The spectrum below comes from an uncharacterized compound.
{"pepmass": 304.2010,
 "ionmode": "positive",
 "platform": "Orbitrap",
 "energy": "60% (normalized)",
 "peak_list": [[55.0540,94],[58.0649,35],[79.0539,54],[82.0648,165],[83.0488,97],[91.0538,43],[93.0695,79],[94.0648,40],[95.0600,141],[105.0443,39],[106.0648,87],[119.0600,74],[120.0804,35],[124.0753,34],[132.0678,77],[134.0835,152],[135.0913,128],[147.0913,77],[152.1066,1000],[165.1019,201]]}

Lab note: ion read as [M+H]+, so M = 304.2010 - 1.0073 = 303.1937 Da.
How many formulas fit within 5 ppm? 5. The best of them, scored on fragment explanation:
C10H22FN9O +1.9 ppm, 93%
C17H25N3O2 -3.1 ppm, 100%
C15H24F3N3 +4.9 ppm, 40%
Top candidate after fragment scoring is C17H25N3O2 at -3.1 ppm with RDBE 7.
How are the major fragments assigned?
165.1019 C9H13N2O+, loss of C8H13NO
152.1066 C9H14NO+, loss of C8H12N2O
134.0835 C8H10N2+, loss of C9H16NO2
95.0600 C5H7N2+, loss of C12H19NO2
82.0648 C5H8N+, loss of C12H18N2O2
The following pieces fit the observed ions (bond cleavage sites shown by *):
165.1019 *CC1CCOC1c1ccnn1C
152.1066 *CN1CC2CC3CC2C1C3O
95.0600 *C(*)c1ccnn1C
Hence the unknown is Cn1nccc1C1OCCC1CN1CC2CC3CC2C1C3O, corresponding to C17H25N3O2.
